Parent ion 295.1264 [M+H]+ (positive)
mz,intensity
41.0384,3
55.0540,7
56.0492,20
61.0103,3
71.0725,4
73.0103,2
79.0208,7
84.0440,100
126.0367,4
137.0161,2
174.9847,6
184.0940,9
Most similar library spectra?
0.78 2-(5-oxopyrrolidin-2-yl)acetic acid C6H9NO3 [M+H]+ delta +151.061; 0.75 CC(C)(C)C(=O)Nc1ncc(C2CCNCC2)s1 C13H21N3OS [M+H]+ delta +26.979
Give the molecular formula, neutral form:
C12H17F3N2O3
Main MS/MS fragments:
184.0940 C7H13F3NO+; 84.0440 C4H6NO+; 71.0725 C4H9N+; 56.0492 C3H6N+; 55.0540 C4H7+
Elucidated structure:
CC1(C)CN(C(=O)C2CCC(=O)N2)CC(C(F)(F)F)O1
Instrument:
Orbitrap ID-X
CE:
NCE 60
